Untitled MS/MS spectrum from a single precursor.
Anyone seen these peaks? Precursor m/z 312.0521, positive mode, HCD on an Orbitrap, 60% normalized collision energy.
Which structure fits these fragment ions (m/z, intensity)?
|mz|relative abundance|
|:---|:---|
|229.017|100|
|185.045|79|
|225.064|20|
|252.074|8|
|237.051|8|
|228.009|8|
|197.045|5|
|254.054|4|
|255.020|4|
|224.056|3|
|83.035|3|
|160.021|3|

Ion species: [M+H]+
Give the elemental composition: C12H8F3N5S
Proposed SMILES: Cn1nnnc1Sc1ccnc2cc(C(F)(F)F)ccc12
